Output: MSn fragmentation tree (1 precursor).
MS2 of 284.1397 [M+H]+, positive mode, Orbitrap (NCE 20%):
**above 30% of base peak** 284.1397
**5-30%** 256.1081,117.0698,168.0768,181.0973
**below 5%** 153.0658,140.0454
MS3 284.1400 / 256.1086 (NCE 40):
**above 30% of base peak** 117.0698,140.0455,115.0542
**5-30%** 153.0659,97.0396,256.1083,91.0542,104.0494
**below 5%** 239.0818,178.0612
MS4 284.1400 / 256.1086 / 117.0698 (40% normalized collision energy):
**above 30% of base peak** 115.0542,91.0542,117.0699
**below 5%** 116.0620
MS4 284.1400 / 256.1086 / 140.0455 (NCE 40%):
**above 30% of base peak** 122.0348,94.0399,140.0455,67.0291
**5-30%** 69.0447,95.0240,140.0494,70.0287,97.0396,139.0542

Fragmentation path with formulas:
C16H18N3O2+, minus C2H4 gives C14H14N3O2+, minus C5H5N3O2 gives C9H9+
C16H18N3O2+, minus C2H4 gives C14H14N3O2+, minus C9H8 gives C5H6N3O2+
formula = C16H17N3O2
smiles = CCOC(=O)c1cnc(NC2(c3ccccc3)CC2)nc1
